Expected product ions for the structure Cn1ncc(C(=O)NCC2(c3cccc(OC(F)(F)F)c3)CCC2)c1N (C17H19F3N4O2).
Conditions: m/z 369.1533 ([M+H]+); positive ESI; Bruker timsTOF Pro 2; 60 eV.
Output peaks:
strong (>30%): 98.072 115.055 124.051 175.037
medium (5-30%): 81.046 82.029 97.040 109.046 123.067 133.046 135.062 201.053
